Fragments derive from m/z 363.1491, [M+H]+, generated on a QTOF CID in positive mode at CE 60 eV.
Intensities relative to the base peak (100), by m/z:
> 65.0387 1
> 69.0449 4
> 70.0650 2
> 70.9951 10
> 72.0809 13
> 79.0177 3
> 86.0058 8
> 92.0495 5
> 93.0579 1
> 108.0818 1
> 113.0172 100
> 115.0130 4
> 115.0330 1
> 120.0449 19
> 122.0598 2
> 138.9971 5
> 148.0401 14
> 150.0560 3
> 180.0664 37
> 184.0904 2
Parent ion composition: C17H23N4O3S+. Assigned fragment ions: 180.0664 C9H10NO3+; 148.0401 C8H6NO2+; 120.0449 C7H6NO+; 113.0172 C4H5N2S+; 72.0809 C4H10N+. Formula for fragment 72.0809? C4H10N+. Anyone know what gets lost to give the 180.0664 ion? C8H13N3S. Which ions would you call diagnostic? 70.0650 = pyrrolinium (proline/pyrrolidine immonium). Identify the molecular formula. C17H22N4O3S. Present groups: ester, amide, methoxy, tertiary amine, pyrrolidine, thiazole. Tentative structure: COC(=O)c1c(C)[nH]c(C(=O)Nc2nc(CN3CCCC3)cs2)c1C.
